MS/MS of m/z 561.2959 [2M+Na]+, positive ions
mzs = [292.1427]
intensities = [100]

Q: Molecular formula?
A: C16H19N3O
Q: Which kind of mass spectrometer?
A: Bruker timsTOF Pro 2
Q: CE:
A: 40 eV
Q: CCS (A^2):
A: 237.6
